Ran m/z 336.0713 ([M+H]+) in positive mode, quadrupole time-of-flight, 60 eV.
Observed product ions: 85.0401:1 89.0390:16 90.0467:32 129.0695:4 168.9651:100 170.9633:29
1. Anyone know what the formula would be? C15H18BrN3O
2. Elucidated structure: Cc1nnc(CN(Cc2cccc(Br)c2)CC2CC2)o1
